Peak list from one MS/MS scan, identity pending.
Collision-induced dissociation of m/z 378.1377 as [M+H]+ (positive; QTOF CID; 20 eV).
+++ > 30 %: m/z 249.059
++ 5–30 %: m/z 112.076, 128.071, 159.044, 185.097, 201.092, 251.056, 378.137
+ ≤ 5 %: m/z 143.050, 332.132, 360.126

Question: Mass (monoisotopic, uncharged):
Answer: 377.1297
Question: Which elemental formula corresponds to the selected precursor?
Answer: C19H24NO5S+
Question: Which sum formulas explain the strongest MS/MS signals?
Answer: 360.126 C19H22NO4S+, 249.059 C13H13O3S+, 185.097 C13H13O+, 128.071 C6H10NO2+, 112.076 C6H10NO+
Question: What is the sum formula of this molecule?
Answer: C19H23NO5S
Question: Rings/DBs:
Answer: 9
Question: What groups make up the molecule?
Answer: carboxylic acid, sulfonamide, benzene ring, piperidine
Question: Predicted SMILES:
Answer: CCCOc1ccc(S(=O)(=O)N2CCC(C(=O)O)CC2)c2ccccc12
